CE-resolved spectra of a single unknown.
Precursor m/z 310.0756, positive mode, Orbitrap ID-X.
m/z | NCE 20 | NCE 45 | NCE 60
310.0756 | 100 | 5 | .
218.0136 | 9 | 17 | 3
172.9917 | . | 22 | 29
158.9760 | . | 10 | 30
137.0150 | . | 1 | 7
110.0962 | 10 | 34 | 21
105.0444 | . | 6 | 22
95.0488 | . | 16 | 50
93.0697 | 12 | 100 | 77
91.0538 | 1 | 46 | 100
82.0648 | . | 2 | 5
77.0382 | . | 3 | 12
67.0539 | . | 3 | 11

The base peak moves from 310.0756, C16H18Cl2NO+, at the lowest energy to 91.0538, C7H7+, at the highest.
Question: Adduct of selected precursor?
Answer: [M+H]+
Question: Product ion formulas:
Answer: 218.0136 C9H10Cl2NO+, 172.9917 C8H7Cl2+, 158.9760 C7H5Cl2+, 110.0962 C7H12N+, 95.0488 C6H7O+, 93.0697 C7H9+, 91.0538 C7H7+, 77.0382 C6H5+
Question: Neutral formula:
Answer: C16H17Cl2NO
Question: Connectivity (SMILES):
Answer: O=C(CCc1ccc(Cl)cc1Cl)N1C2C=CCC1CC2
